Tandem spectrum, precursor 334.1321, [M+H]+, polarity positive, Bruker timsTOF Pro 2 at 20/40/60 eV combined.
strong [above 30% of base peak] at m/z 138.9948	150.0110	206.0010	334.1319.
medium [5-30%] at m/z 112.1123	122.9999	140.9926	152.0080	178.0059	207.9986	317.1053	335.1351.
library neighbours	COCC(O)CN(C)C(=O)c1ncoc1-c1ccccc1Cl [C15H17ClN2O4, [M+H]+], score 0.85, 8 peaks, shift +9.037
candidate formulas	C8H22ClFN7O2P (+0.9 ppm), C17H20ClN3O2 (+1.3 ppm), C13H13F2N9 (-4.1 ppm), C15H16F5N3 (-4.8 ppm), C9H25Cl2N7S (-6.3 ppm); 58 CHNOPSFCl formulas within 10 ppm
formula	C17H20ClN3O2
neutral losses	H3N (ammonia) to 317.1053
smiles	CC(N)C1CCCN(C(=O)c2ncoc2-c2ccccc2Cl)C1
name	1-{1-[5-(2-chlorophenyl)-1,3-oxazole-4-carbonyl]piperidin-3-yl}ethan-1-amine
